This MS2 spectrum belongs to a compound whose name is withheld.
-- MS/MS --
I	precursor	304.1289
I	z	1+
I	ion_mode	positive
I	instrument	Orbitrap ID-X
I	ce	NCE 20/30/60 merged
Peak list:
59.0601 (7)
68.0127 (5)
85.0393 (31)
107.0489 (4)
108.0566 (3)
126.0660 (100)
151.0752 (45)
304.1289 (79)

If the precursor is [M+H]+, then M = 304.1289 - 1.0073 = 303.1216 Da.
16 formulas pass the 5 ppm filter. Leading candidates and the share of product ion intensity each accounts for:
C13H19F2N3OS -0.2 ppm, 77%
C15H17N3O4 -0.9 ppm, 100%
C10H18ClN7O2 +1.9 ppm, 100%
C9H18N7O3P +2.5 ppm, 100%
C12H18FN3O5 -4.7 ppm, 100%
Parsimony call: C15H17N3O4 (-0.9 ppm, RDBE 9) beats C10H18ClN7O2, which covers the fragments equally but needs more heteroatom kinds.
Main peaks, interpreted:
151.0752 C9H11O2+, loss of C6H7N3O2
126.0660 C5H8N3O+, loss of C10H10O3
107.0489 C7H7O+, loss of C8H11N3O3; hydroxybenzyl
Matched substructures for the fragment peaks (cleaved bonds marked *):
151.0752 *Cc1ccc(OC)c(OC)c1
126.0660 *Nc1cc(OC)ncn1
Answer: C15H17N3O4, COc1cc(NC(=O)Cc2ccc(OC)c(OC)c2)ncn1
